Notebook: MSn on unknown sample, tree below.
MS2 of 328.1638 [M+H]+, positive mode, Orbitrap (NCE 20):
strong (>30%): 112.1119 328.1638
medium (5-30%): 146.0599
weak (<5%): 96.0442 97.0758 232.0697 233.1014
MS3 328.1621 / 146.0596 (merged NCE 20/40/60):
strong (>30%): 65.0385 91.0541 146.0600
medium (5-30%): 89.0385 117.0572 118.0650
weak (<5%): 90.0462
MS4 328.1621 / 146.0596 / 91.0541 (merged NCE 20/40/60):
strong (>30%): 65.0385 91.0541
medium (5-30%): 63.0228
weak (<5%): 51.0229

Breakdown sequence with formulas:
C16H21F3N3O+, minus C7H13F3N2 gives C9H8NO+, minus C2HNO gives C7H7+
Formula	C16H20F3N3O
Smiles	O=C(CN1CCCCCC1)NN=Cc1cccc(C(F)(F)F)c1
